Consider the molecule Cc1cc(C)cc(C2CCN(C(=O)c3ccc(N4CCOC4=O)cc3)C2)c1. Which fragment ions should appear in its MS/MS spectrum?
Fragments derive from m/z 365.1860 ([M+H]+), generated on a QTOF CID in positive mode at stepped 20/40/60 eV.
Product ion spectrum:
tall (> 30 %): 190.0510 [C10H8NO3+], 365.1867 [C22H25N2O3+]
medium (5–30 %): 146.0609 [C9H8NO+], 117.0585 [C8H7N+], 91.0548 [C7H7+], 118.0643 [C8H8N+]
short (≤ 5 %): 159.1177 [C12H15+], 129.0707 [C10H9+], 144.0941 [C11H12+]
